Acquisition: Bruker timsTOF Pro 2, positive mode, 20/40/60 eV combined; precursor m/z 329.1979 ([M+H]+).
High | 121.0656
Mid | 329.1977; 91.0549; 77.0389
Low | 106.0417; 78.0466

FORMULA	C18H24N4O2
SMILES	c1cc(OC)ccc1Cn1ccc(NC(=O)N2CCCC2(C)C)n1
